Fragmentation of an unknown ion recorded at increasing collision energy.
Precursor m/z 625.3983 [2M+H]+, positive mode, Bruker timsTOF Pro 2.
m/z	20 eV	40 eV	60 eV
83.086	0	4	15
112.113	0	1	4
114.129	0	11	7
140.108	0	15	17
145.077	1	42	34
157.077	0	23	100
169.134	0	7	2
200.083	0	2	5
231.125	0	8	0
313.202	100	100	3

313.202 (C18H25N4O+) is most intense at low collision energy but is overtaken by 157.077 (C10H9N2+) at high collision energy.
FORMULA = C18H24N4O
SMILES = N(C)(C(=O)NCc1ccc(-n2cccn2)cc1)C1CCCCC1
NAME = 3-cyclohexyl-3-methyl-1-{[4-(1H-pyrazol-1-yl)phenyl]methyl}urea
